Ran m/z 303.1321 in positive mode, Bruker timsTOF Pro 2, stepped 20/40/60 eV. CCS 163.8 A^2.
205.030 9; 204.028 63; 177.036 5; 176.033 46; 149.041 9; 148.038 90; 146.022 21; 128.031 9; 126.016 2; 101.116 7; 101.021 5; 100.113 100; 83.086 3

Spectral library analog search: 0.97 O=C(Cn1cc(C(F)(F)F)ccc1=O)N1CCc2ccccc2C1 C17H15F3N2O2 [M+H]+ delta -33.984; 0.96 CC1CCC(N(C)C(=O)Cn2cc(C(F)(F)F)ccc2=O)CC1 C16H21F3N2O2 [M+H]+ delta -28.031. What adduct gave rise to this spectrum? [M+H]+. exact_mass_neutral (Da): 302.1242. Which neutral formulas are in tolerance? C14H17F3N2O2 (+2.0 ppm), C11H24ClFN2O2S (+5.7 ppm), C9H24ClN4O3P (-8.7 ppm); 38 CHNOPSFCl formulas within 10 ppm. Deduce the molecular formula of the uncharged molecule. C14H17F3N2O2. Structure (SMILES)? CC1CCCN(C(=O)Cn2cc(C(F)(F)F)ccc2=O)C1.
